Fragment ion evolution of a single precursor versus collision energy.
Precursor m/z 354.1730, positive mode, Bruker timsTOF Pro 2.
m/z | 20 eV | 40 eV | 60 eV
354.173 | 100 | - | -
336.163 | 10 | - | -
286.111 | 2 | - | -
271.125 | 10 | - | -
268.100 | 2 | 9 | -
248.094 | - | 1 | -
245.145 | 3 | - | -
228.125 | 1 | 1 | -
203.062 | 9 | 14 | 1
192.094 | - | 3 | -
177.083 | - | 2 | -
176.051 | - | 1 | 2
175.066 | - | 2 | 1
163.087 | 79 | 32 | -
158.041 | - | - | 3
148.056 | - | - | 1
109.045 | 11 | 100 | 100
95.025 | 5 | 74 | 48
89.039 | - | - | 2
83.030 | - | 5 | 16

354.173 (C19H21FN5O+) dominates at low energy and 109.045 (C7H6F+) at high energy.
- Which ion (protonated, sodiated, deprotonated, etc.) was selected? [M+H]+
- Write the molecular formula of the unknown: C19H20FN5O
- What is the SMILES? O=C(Nc1ccnn1Cc1ccccc1F)c1ccn(C2CCCC2)n1
